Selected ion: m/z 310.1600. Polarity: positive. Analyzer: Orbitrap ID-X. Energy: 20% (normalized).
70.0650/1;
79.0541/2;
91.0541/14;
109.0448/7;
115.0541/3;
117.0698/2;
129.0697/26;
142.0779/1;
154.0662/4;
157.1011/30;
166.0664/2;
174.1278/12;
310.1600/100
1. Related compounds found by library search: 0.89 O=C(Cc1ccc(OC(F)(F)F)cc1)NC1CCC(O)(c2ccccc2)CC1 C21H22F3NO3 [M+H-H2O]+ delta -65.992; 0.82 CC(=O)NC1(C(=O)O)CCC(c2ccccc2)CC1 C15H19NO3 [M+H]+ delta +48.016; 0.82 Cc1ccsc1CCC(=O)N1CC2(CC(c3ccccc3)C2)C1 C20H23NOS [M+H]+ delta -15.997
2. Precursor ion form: [M+H]+
3. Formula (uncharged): C20H20FNO
4. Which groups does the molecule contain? amide; benzene ring; aryl fluoride
5. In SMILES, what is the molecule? O=C(Cc1ccc(F)cc1)N1CC2(CC(c3ccccc3)C2)C1
